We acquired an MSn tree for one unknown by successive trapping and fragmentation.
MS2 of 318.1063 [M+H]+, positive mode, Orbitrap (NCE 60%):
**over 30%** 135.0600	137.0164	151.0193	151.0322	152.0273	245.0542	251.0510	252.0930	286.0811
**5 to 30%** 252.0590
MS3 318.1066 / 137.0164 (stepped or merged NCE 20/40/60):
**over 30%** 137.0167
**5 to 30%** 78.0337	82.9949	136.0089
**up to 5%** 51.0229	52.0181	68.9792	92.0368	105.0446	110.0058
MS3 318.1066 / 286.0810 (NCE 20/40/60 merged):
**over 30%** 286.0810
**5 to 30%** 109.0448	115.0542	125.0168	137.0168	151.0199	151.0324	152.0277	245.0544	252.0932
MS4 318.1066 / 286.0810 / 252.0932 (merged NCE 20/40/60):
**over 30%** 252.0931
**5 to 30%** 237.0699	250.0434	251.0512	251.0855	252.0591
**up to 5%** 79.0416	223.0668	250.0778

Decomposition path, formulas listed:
C16H17FN3OS+, minus C10H12FNO gives C6H5N2S+
C16H17FN3OS+, minus CH4O gives C15H13FN3S+, minus H2S gives C15H11FN3+
- Empirical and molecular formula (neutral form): C16H16FN3OS
- Identified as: N-[2-(2-fluorophenyl)-2-methoxypropyl]-[1,3]thiazolo[4,5-c]pyridin-2-amine
- Resolved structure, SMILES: COC(C)(CNc1nc2cnccc2s1)c1ccccc1F
